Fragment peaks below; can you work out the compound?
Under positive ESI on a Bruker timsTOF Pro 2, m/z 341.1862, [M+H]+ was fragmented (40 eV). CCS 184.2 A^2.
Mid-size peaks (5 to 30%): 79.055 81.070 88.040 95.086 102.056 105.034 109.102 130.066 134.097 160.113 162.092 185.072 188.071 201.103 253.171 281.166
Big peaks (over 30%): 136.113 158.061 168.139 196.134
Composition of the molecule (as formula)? C20H24N2O3. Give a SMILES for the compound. COC(=O)C1CC2CCCCC2N1Cc1cc(-c2ccccc2)no1. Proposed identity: methyl 1-[(3-phenyl-1,2-oxazol-5-yl)methyl]-octahydro-1H-indole-2-carboxylate.
